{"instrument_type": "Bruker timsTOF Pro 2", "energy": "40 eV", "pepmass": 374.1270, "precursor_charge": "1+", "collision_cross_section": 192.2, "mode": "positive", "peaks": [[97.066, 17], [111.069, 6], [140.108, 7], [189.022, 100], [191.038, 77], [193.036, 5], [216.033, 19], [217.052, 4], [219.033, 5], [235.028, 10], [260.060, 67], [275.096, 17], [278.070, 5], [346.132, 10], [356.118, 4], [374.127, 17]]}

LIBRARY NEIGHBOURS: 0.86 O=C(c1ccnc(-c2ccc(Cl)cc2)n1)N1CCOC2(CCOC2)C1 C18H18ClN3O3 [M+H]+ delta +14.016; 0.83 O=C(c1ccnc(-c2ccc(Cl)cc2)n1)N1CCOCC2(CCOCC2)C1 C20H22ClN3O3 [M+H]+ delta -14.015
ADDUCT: [M+H]+
FORMULA: C19H20ClN3O3
FRAGMENTS: 260.060 C13H11ClN3O+; 191.038 C10H8ClN2+; 189.022 C10H6ClN2+
SMILES: C1CN(C(=O)c2ccnc(-c3ccc(Cl)cc3)n2)CC2(CCOCC2)O1
NAME: 4-[2-(4-chlorophenyl)pyrimidine-4-carbonyl]-1,9-dioxa-4-azaspiro[5.5]undecane
